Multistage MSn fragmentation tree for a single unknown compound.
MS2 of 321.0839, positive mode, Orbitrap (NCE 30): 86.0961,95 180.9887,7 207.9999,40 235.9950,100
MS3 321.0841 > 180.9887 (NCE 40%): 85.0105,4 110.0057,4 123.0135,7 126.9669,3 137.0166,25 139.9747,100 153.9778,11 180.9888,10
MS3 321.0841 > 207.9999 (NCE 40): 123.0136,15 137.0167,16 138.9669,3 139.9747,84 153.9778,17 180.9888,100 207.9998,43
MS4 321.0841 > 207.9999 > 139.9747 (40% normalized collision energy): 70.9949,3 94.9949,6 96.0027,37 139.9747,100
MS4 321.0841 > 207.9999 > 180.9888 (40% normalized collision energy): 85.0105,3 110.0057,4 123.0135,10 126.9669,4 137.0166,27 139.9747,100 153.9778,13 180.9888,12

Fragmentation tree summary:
C14H17N4OS2+ -(C6H11NO)-> C8H6N3S2+ -(CHN)-> C7H5N2S2+
Anyone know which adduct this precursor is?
[M+H]+
Suggest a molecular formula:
C14H16N4OS2
Enter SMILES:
Oc1c(C(c2ccsc2)N2CCCCC2)sc2ncnn12
